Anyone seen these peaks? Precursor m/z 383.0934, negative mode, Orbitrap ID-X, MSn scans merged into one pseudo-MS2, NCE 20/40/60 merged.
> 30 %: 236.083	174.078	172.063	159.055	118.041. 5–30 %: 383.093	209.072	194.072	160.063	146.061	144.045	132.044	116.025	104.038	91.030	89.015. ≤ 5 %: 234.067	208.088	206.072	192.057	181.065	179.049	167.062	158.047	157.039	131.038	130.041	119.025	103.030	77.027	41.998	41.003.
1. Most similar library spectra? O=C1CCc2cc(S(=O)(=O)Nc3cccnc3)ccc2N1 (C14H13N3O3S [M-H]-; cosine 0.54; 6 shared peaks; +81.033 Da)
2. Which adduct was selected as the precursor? [M-H]-
3. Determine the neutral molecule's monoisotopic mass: 384.1005
4. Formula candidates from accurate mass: C17H16N6O3S (+0.6 ppm), C21H17FO6 (-0.6 ppm), C15H21N4O4PS (-3.7 ppm), C14H15ClF2N8O (-4.9 ppm); 84 CHNOPSFCl formulas within 5 ppm
5. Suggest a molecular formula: C17H16N6O3S
6. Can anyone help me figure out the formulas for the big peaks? 174.078 C8H8N5-; 172.063 C8H6N5-; 91.030 C5H3N2-
7. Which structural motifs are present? lactam; sulfonamide; benzene ring; pyridine
8. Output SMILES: Cn1cnnc1-c1cncc(NS(=O)(=O)c2ccc3c(c2)CCC(=O)N3)c1
